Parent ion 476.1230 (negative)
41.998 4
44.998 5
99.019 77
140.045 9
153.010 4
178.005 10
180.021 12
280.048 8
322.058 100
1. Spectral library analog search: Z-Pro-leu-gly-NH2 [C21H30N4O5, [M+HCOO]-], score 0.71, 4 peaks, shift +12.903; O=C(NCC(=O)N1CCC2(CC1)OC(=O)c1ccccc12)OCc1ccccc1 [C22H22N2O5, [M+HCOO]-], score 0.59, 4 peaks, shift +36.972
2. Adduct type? [M+HCOO]-
3. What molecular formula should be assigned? C21H22ClN3O5
4. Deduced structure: O=C(CNC(=O)OCc1ccccc1)NCCN1Cc2cc(Cl)ccc2OCC1=O
5. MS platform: Orbitrap ID-X
6. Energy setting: NCE 15/20/60 merged
